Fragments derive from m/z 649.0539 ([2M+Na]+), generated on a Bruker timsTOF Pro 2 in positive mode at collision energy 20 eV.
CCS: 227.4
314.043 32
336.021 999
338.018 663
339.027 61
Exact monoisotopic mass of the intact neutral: 313.0314. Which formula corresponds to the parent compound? C13H16BrNO3.
